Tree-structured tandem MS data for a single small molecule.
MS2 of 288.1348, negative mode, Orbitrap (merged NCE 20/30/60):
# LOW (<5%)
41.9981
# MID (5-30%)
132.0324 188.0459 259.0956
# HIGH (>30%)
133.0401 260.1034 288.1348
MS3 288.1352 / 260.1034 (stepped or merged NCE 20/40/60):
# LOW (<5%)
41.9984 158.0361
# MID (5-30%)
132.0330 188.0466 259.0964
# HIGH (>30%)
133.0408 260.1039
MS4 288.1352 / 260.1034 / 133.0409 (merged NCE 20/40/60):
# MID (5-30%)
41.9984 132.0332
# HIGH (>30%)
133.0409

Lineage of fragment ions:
C15H18N3O3-, minus C2H4 gives C13H14N3O3-, minus C6H9NO2 gives C7H5N2O-
ADDUCT: [M-H]-
FORMULA: C15H19N3O3
SMILES: CCOc1nc2ccc(C(=O)NCC3CCCO3)cc2[nH]1
